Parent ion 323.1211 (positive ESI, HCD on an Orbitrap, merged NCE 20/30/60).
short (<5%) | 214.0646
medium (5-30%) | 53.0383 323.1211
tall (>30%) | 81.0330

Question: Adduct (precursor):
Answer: [M+H]+
Question: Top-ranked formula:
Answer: C19H18N2OS
Question: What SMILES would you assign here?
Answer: S=c1nc(-c2ccccc2)n(Cc2ccco2)c2c1CCCC2
